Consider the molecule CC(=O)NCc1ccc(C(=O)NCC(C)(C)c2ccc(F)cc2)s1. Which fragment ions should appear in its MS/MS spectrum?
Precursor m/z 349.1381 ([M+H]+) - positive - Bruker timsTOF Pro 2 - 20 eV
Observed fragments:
110.990 2
128.017 12
140.017 3
151.093 3
154.033 11
182.027 7
278.101 67
280.099 5
290.101 100
292.100 7
349.138 31
